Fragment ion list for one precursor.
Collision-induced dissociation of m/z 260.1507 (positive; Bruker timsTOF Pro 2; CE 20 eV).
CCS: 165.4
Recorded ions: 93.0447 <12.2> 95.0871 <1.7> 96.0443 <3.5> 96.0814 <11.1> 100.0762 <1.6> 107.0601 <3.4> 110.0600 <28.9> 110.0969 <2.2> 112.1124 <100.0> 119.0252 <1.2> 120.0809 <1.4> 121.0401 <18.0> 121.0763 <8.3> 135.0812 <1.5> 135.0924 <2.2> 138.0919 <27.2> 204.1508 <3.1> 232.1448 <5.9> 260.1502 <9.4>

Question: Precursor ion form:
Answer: [M+H]+
Question: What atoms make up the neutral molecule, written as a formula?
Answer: C13H17N5O
Question: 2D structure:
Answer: CC1CCN(C(=O)c2ccc3nnnn3c2)C(C)C1
